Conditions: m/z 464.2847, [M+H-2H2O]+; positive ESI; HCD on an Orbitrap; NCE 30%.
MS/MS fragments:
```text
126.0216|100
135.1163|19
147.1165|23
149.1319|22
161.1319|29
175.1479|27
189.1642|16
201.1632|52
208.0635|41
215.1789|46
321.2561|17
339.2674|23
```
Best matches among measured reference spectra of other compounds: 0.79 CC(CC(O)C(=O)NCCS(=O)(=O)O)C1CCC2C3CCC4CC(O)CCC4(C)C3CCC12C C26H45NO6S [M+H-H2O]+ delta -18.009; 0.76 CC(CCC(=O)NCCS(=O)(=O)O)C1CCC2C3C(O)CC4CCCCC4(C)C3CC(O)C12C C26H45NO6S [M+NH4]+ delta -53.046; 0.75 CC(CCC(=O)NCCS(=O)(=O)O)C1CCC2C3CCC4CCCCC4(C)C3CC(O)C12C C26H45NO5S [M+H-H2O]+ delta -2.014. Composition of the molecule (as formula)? C26H45NO6S. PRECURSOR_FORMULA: C26H42NO4S+. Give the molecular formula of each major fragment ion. 215.1789 C16H23+; 201.1632 C15H21+; 126.0216 C2H8NO3S+. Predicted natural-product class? Terpenoids > Steroids. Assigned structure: CC(CCC(=O)NCCS(=O)(=O)O)C1CCC2C3C(O)CC4CC(O)CCC4(C)C3CCC12C. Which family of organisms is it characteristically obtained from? Hominidae.
